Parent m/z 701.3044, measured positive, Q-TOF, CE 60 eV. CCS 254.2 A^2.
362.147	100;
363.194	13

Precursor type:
[2M+Na]+
Exact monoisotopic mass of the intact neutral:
339.1583
Which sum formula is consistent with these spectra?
C19H21N3O3
Assigned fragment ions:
362.147 C19H21N3NaO3+
